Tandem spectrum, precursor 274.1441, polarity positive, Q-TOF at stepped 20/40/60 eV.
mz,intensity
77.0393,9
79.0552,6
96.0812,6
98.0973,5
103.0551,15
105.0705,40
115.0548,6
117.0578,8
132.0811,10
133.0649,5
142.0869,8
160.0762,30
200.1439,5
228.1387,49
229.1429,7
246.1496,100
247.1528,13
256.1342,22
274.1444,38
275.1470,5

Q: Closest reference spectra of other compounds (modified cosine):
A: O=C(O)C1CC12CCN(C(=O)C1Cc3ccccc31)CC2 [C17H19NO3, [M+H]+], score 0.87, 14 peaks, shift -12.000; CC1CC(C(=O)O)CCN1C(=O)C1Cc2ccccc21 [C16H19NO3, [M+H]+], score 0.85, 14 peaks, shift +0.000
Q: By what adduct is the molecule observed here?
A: [M+H]+
Q: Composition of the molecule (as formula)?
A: C16H19NO3
Q: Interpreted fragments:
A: 246.1496 C15H20NO2+, 228.1387 C15H18NO+, 105.0705 C8H9+
Q: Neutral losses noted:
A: CO (carbon monoxide) to 246.1496, CH2O2 (formic acid (or H2O + CO)) to 228.1387
Q: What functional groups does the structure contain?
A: carboxylic acid, amide, benzene ring, pyrrolidine
Q: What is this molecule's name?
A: rac-(3R,4R)-1-{bicyclo[4.2.0]octa-1,3,5-triene-7-carbonyl}-3,4-dimethylpyrrolidine-3-carboxylic acid
Q: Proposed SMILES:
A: CC1CN(C(=O)C2Cc3ccccc32)CC1(C)C(=O)O
